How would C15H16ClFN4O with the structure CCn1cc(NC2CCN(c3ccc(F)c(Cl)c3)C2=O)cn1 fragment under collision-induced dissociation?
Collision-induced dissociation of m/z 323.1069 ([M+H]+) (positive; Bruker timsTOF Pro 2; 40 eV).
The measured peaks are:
69.0447 = 29 C3H5N2+ | 83.0477 = 23 | 83.0602 = 43 C4H7N2+ | 84.0680 = 42 | 95.0607 = 53 C5H7N2+ | 97.0768 = 26 C5H9N2+ | 110.0716 = 17 C5H8N3+ | 111.0796 = 100 | 122.0715 = 17 C6H8N3+ | 138.1029 = 69 C7H12N3+ | 150.1032 = 14 | 156.0012 = 18 C7H4ClFN+ | 158.0170 = 72 C7H6ClFN+ | 210.0116 = 18 C10H6ClFNO+ | 212.0274 = 17 C10H8ClFNO+
